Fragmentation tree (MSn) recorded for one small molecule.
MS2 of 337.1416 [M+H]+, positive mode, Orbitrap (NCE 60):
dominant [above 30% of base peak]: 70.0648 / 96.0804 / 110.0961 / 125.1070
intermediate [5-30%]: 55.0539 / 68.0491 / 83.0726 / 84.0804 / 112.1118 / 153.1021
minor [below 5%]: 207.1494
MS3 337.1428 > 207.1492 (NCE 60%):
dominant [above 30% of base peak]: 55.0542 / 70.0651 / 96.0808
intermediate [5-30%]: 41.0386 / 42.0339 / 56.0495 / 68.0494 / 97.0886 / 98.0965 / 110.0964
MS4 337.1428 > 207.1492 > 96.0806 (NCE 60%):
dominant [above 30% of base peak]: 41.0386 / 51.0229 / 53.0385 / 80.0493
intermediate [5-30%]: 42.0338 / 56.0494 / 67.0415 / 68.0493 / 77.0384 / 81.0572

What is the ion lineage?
C16H22ClN4O2+ -(C4H3ClN2O)-> C12H19N2O+ -(C6H9NO)-> C6H10N+
formula	C16H21ClN4O2
smiles	C1(=O)C(N2CCC(Oc3ncc(Cl)cn3)CC2)CCN1C1CC1
